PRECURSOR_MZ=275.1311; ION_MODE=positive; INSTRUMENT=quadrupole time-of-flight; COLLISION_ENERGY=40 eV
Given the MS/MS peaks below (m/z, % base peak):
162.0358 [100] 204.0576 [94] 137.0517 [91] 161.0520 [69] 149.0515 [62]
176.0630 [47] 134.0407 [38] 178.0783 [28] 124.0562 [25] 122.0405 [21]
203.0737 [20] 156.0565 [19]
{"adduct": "[M+H]+", "formula": "C14H15FN4O", "smiles": "Nc1c(C(=O)NCC2CC2)cnn1-c1ccccc1F"}
